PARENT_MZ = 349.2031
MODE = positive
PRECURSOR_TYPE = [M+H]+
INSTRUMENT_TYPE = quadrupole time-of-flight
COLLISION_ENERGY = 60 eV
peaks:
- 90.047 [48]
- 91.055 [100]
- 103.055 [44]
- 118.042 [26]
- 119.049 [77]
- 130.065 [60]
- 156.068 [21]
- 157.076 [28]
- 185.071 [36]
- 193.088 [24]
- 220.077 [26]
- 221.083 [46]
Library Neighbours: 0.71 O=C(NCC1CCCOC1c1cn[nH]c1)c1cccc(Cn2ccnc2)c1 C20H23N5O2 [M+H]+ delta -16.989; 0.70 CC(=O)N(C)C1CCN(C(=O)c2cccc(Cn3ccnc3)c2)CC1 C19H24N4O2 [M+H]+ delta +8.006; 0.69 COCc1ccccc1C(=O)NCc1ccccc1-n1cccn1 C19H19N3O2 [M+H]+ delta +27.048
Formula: C21H24N4O
Fragments: 220.077 C15H10NO+; 185.071 C11H9N2O+; 157.076 C10H9N2+; 130.065 C9H8N+; 119.049 C8H7O+; 103.055 C8H7+; 91.055 C7H7+; 90.047 C7H6+
Smiles: CN(C)CCc1ccc(NC(=O)c2cccc(Cn3ccnc3)c2)cc1
